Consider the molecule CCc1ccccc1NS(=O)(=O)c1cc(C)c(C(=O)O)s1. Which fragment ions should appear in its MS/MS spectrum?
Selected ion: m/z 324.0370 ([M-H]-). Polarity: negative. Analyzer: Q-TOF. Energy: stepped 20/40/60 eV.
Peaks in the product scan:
Tall, over 30%: 216.0851 280.0475 [C13H14NO2S2-]
Medium, 5 to 30%: 70.9955 80.9797 [C4HS-] 120.0822 [C8H10N-] 201.0613 324.0365 [C14H14NO4S2-]
Short, up to 5%: 97.0113 [C5H5S-] 159.9658 [C5H4O2S2-] 160.9733 [C5H5O2S2-]
Ion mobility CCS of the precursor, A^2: 170.2
